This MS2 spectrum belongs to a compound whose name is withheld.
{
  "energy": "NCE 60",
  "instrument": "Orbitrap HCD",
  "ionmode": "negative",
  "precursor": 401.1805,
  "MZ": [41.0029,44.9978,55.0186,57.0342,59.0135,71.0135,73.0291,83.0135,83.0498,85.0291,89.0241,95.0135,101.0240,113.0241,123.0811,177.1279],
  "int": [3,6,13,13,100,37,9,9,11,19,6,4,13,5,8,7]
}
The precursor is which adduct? [M-H]-
neutral_monoisotopic_mass: 402.1890
Main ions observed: 85.0291 C4H5O2-; 71.0135 C3H3O2-; 59.0135 C2H3O2-
Composition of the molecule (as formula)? C19H30O9
RDBE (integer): 5
Chemical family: Fatty Acyls / Fatty acyl glycosides
Candidate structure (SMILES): CC(CCC1C(C(=O)O)=CC(=O)CC1(C)C)OC1OC(CO)C(O)C(O)C1O
